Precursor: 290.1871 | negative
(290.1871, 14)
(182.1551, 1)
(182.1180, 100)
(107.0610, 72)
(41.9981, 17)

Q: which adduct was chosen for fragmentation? [M-H]-. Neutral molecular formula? C16H25N3O2. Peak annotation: 182.1180 C10H16NO2-; 107.0610 C6H7N2-; 41.9981 CNO-. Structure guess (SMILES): Cc1cnccc1NC(=O)NC(C)(CO)C1CCCCC1. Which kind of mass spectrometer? Orbitrap ID-X. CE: stepped or merged NCE 15/20/60.
